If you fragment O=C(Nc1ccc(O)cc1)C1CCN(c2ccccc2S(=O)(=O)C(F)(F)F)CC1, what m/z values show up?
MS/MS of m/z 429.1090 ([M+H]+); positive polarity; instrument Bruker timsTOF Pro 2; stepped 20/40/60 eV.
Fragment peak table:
M/Z | Abundance [%]
:--- | :---
105.058 | 5
108.045 | 8
109.052 | 5
144.081 | 7
158.097 | 14
159.105 | 18
186.092 | 22
204.103 | 5
238.015 | 17
292.062 | 10
320.057 | 100
429.110 | 48
